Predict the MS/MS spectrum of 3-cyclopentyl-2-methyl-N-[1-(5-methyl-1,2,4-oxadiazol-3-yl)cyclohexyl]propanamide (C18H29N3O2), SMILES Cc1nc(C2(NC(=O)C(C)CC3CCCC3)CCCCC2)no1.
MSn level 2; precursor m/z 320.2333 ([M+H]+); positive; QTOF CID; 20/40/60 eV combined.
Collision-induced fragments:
big peaks, above 30% of base peak	98.097 [C6H12N+]	111.117 [C8H15+]	123.092 [C7H11N2+]	156.139 [C9H18NO+]	165.103 [C9H13N2O+]	182.129 [C9H16N3O+]	320.234 [C18H30N3O2+]
mid-size peaks, 5-30%	69.071 [C5H9+]	79.055 [C6H7+]	81.070 [C6H9+]	139.112 [C9H15O+]
small peaks, below 5%	236.202 [C15H26NO+]
